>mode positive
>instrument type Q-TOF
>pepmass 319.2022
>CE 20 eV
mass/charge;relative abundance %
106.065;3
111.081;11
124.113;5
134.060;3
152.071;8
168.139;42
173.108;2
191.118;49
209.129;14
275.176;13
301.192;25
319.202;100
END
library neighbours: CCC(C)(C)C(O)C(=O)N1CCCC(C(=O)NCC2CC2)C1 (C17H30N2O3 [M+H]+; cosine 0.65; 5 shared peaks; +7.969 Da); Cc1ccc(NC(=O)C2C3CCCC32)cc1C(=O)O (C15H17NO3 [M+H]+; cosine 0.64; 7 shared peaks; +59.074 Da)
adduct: [M+H]+
candidate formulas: C15H27FN2O4 (-1.8 ppm), C18H26N2O3 (+1.8 ppm), C13H27ClN6O (+4.5 ppm); 17 CHNOPSFCl formulas within 10 ppm
formula: C18H26N2O3
fragments: 301.192 C18H25N2O2+, 275.176 C16H23N2O2+, 209.129 C11H17N2O2+, 191.118 C11H15N2O+, 168.139 C10H18NO+, 152.071 C8H10NO2+, 124.113 C8H14N+, 111.081 C7H11O+
smiles: c1cc(CC)nc(C(=O)N2CC(C)OC3(CCOC(C)C3)C2)c1
